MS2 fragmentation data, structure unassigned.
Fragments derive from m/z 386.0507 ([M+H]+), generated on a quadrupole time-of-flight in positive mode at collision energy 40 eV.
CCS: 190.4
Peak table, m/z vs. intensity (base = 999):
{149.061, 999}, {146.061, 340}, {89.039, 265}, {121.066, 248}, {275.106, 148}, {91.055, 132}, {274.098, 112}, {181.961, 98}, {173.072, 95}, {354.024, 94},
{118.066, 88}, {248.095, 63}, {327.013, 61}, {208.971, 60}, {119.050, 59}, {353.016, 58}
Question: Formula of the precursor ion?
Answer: C18H17BrN3O2+
Question: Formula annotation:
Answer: C18H16BrN3O2
Question: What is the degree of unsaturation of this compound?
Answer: 12
Question: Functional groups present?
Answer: amide, methoxy, benzene ring, pyrazole, aryl bromide
Question: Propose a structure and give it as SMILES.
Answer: COCc1cccc(C(=O)Nc2cnn(-c3ccccc3Br)c2)c1
